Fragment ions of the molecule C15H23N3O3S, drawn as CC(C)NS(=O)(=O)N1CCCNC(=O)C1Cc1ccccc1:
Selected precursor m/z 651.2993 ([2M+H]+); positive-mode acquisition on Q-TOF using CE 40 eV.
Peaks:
-----
134.097 ... 30 <C9H12N+>
175.124 ... 3 <C11H15N2+>
177.139 ... 100 <C11H17N2+>
203.118 ... 2 <C12H15N2O+>
205.134 ... 87 <C12H17N2O+>
-----
Ion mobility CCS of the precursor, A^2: 239.4
